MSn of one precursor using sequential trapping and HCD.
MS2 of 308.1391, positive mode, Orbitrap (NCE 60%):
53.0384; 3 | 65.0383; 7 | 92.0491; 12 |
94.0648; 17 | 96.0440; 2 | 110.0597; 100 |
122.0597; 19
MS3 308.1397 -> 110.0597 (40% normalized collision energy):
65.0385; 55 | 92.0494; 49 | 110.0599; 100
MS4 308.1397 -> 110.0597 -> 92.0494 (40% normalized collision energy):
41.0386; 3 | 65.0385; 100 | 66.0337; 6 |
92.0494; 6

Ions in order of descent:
C18H18N3O2+ -(C12H10N2O)-> C6H8NO+ -(H2O)-> C6H6N+
Precursor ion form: [M+H]+. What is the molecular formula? C18H17N3O2. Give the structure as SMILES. COc1ncccc1CN(C)C(=O)c1nccc2ccccc12. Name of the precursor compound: N-[(2-METHOXYPYRIDIN-3-YL)METHYL]-N-METHYLISOQUINOLINE-1-CARBOXAMIDE.
